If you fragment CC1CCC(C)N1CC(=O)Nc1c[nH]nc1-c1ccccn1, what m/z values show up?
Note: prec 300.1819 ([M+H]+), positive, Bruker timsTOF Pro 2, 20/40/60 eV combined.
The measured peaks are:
| m/z | rel. int. | ion |
|---|---|---|
| 83.0865 | 36 | C6H11+ |
| 112.1126 | 999 | C7H14N+ |
| 140.1076 | 55 | C8H14NO+ |
| 161.0828 | 98 | C8H9N4+ |
| 201.0776 | 41 | C10H9N4O+ |
| 300.1824 | 272 | C16H22N5O+ |
